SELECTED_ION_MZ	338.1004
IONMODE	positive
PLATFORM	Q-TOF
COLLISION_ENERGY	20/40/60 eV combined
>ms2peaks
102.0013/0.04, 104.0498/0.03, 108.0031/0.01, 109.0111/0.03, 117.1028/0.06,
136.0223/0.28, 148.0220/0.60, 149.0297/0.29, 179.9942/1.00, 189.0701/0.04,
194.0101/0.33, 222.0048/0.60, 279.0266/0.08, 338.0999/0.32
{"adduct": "[M+H]+", "neutral_mass": "337.0919", "formula": "C15H19N3O2S2", "groups": "amide; thioether; benzene ring; thiazole", "smiles": "CC(C)NC(=O)CNC(=O)CSCc1nc2ccccc2s1"}
